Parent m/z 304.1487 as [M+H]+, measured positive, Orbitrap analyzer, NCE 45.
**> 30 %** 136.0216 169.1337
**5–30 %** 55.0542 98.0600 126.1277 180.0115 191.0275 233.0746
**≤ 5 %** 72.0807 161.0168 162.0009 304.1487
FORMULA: C16H21N3OS
SMILES: O=C(NCCCCN1CCCC1)c1nc2ccccc2s1
